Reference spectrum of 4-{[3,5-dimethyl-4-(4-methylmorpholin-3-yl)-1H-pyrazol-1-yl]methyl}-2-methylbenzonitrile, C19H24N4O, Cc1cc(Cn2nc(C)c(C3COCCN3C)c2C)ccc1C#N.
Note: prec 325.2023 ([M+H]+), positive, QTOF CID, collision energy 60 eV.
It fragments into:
big peaks: [77.0390 [C6H5+], 103.0547 [C8H7+], 130.0657 [C9H8N+]]
mid-size peaks: [104.0507 [C7H6N+], 109.0753 [C6H9N2+]]
small peaks: [82.0654 [C5H8N+], 102.0364 [C7H4N+], 102.0479 [C8H6+], 123.0927 [C7H11N2+], 128.0466, 138.0799 [C7H10N2O+], 148.0883 [C8H10N3+]]
Collision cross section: 181.4
